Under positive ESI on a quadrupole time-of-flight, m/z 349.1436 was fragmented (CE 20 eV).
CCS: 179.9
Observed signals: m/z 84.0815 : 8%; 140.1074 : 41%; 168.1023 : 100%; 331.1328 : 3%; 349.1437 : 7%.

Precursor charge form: [M+H]+
Predicted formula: C17H21ClN4O2
Output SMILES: CCC(=O)N1CCCCC1C(=O)NCc1cn2cc(Cl)ccc2n1
Record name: N-({6-chloroimidazo[1,2-a]pyridin-2-yl}methyl)-1-propanoylpiperidine-2-carboxamide
